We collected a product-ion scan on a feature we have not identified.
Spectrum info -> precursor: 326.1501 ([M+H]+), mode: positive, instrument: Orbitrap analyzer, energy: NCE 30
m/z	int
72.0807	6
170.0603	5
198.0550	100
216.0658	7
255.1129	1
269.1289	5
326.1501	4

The [M+H]+ assignment implies a neutral mass of 326.1501 - 1.0073 = 325.1428 Da.
Candidate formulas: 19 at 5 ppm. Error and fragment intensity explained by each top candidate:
C9H21FN7O3P +0.2 ppm, 19%
C10H21ClFN7O2 -0.3 ppm, 18%
C18H19N3O3 +0.6 ppm, 100%
C10H23N5O5S +2.6 ppm, 91%
C12H20N7O2P +3.7 ppm, 14%
The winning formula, C18H19N3O3, shows a +0.6 ppm deviation and RDBE 11.
How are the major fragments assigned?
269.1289 C16H17N2O2+, loss of C2H3NO
216.0658 C12H10NO3+, loss of C6H10N2
198.0550 C12H8NO2+, loss of C6H12N2O
170.0603 C11H8NO+, loss of C7H12N2O2
72.0807 C4H10N+, loss of C14H10N2O3
Fragment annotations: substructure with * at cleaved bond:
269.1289 *CN(CC(*)C)C(=O)c1cccc(Oc2ccccn2)c1
198.0550 *C(=O)c1cccc(Oc2ccccn2)c1
170.0603 *c1cccc(Oc2ccccn2)c1
72.0807 *CC(C)N(*)C
Note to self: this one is CC1CN(C(=O)c2cccc(Oc3ccccn3)c2)CC(=O)N1C, C18H19N3O3.
